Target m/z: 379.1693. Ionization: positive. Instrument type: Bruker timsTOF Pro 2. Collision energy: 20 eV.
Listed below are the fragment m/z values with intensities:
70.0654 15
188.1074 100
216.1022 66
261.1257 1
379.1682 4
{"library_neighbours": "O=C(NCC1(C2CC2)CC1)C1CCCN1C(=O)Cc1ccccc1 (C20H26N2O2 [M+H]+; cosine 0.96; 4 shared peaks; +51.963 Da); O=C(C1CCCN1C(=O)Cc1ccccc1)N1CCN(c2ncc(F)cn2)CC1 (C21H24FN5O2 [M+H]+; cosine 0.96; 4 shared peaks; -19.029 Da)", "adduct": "[M+H]+", "candidate_formulas": "C27H22O2 (+0.1 ppm), C19H26N2O4S (+1.8 ppm), C13H26ClF3N4O3 (-6.7 ppm), C19H23FN2O5 (+7.7 ppm); 96 CHNOPSFCl formulas within 10 ppm", "formula": "C19H26N2O4S", "fragments": "216.1022 C13H14NO2+, 188.1074 C12H14NO+, 70.0654 C4H8N+", "diagnostic_ions": "70.0654 = pyrrolinium (proline/pyrrolidine immonium)", "rdbe": "8", "smiles": "CC1(C)CN(C(=O)C2CCCN2C(=O)Cc2ccccc2)CCS1(=O)=O"}
